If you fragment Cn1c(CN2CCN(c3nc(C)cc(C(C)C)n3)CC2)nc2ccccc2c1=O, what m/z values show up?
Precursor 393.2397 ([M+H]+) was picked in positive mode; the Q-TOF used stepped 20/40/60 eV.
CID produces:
m/z (Th)	RelativeIntensity
82.065	78
137.095	39
152.119	252
162.103	66
163.111	125
164.118	66
176.119	51
178.135	870
188.119	96
189.126	117
190.133	63
202.134	56
204.150	759
233.177	999
393.240	970
